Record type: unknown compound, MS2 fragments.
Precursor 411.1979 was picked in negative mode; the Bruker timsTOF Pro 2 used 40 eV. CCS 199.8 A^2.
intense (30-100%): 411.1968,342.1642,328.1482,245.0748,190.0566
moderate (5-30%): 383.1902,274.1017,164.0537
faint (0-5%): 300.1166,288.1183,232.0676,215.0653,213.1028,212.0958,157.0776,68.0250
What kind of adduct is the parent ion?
[M-H]-
Which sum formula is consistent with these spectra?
C21H28N6OS
Tentative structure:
C(#N)c1c(NC(=O)CCN2CCCCC2Cn2ccnn2)sc2c1CCCCC2
